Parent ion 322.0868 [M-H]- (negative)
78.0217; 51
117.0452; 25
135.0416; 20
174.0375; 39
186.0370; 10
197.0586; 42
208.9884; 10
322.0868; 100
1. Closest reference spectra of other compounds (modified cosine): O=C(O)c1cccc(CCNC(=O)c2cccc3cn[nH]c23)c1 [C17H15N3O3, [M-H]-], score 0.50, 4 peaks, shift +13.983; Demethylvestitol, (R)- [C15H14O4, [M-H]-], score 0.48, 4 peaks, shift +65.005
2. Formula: C15H13N7S
3. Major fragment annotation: 186.0370 C11H8NS-; 174.0375 C10H8NS-; 135.0416 C4H3N6-
4. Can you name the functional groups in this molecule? benzene ring; thiazole
5. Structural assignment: c1ccc(-c2csc(CCNc3ccc4nnnn4n3)n2)cc1
6. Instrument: Orbitrap ID-X
7. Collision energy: NCE 20%
